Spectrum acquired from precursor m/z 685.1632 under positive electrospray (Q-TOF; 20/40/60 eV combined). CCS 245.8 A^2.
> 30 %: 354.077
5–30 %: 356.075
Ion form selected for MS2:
[2M+Na]+
Formula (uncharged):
C17H17NO4S
Label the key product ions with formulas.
354.077 C17H17NNaO4S+
